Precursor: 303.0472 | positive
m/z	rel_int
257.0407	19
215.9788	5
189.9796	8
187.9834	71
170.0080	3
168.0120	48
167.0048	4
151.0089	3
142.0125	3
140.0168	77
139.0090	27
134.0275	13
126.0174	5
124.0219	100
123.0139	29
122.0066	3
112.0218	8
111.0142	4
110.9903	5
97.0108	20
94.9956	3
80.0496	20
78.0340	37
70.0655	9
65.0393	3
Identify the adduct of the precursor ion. [M+H]+. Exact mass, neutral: 302.0395. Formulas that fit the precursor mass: C11H14N2O4S2 (+1.4 ppm), C8H15FN2O5S2 (-2.4 ppm), C8H12F2N2O6S (+5.0 ppm), C7H11F5O7 (-8.5 ppm); 71 CHNOPSFCl formulas within 10 ppm. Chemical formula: C11H14N2O4S2. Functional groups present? carboxylic acid; sulfonamide; thioether; pyridine; pyrrolidine. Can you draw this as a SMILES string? O=C(O)CSc1ccc(S(=O)(=O)N2CCCC2)cn1. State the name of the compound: 2-{[5-(pyrrolidine-1-sulfonyl)pyridin-2-yl]sulfanyl}acetic acid. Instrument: Bruker timsTOF Pro 2. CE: 40 eV. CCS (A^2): 167.1.
